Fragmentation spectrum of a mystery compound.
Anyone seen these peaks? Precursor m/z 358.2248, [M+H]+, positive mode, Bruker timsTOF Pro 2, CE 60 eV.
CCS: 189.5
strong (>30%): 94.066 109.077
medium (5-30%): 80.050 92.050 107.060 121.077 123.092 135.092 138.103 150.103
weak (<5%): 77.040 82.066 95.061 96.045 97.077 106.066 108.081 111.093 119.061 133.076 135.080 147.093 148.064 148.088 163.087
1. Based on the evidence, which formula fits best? C19H27N5O2
2. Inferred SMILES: COCCN(Cc1cccnc1)C(=O)C1CNCC1c1cnn(C)c1C
